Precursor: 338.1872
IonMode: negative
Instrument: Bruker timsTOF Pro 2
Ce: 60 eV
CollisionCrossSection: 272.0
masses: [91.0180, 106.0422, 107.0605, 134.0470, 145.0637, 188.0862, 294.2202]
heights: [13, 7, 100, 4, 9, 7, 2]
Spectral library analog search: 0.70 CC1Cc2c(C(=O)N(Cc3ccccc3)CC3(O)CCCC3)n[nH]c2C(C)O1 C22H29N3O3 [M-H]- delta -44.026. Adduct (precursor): [M-H]-. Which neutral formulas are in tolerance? C20H25N3O2 (-0.6 ppm), C12H27ClFN7O (-1.4 ppm), C14H30ClN3O4 (+5.9 ppm); 28 CHNOPSFCl formulas within 10 ppm. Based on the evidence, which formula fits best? C20H25N3O2. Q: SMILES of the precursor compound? CC1Cc2c(C(=O)N3CCC(c4ccccc4)CC3)n[nH]c2C(C)O1. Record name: rac-1-[(5R,7S)-5,7-dimethyl-1H,4H,5H,7H-pyrano[3,4-c]pyrazole-3-carbonyl]-4-phenylpiperidine.
